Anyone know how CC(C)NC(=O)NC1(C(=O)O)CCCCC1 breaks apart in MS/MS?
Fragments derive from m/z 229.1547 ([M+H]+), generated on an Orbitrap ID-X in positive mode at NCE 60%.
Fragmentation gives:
98.0960	100
81.0695	33
56.0492	7
79.0539	5
